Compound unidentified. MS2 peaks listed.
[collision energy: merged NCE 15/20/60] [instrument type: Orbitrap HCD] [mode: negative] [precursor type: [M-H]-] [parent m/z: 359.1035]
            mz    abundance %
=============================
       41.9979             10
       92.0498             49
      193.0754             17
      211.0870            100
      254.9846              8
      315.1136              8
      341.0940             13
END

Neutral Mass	360.1110
Precursor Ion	C21H15N2O4-
Fragments	341.0940 C21H13N2O3-, 315.1136 C20H15N2O2-, 211.0870 C13H11N2O-, 41.9979 CNO-
Neutral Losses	H2O (water) to 341.0940; CO2 (carbon dioxide) to 315.1136
Formula	C21H16N2O4
Rdbe	15
Smiles	c1cccc(NC(=O)c2ccccc2NC(=O)c2ccccc2C(=O)O)c1
